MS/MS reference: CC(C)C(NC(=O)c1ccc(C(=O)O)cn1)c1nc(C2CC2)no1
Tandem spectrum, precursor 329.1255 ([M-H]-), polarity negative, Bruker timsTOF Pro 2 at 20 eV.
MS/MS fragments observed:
S [>30%]: 285.136
M [5-30%]: 175.088 244.097 329.125
W [<5%]: 121.041 257.141
